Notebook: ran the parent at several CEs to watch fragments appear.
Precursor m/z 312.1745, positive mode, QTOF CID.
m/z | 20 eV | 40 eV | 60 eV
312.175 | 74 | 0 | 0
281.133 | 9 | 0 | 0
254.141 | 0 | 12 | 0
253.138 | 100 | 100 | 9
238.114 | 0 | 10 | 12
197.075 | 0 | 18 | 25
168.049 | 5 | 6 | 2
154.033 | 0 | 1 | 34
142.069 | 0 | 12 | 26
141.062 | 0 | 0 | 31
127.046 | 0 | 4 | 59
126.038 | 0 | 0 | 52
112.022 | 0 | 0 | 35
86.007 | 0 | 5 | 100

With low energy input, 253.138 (C13H21N2OS+) is the prominent product ion; with high energy input, 86.007 (C3H4NS+) is.
- Which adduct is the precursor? [M+H]+
- Main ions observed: 253.138 C13H21N2OS+, 238.114 C12H18N2OS+, 197.075 C9H13N2OS+, 154.033 C7H8NOS+, 142.069 C7H12NS+, 141.062 C7H11NS+, 127.046 C6H9NS+, 126.038 C6H8NS+
- Formula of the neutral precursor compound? C15H25N3O2S
- Give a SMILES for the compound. CNC(=O)C(CC(C)C)NC(=O)c1cnc(C(C)(C)C)s1
